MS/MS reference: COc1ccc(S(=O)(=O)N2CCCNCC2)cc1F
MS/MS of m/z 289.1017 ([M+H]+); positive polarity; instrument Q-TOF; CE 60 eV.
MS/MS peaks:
+++, over 30%: m/z 99.0920 [C5H11N2+], 95.0294 [C6H4F+], 110.0168 [C6H3FO+]
++, 5 to 30%: m/z 77.0388 [C6H5+], 75.0230 [C6H3+], 125.0401 [C7H6FO+], 141.0351, 85.0761 [C4H9N2+], 74.0156 [C6H2+], 97.0453 [C6H6F+], 70.0651 [C4H8N+]
+, up to 5%: m/z 82.0215 [C5H3F+], 107.0127, 113.0399 [C6H6FO+]
CCS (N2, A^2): 164.6
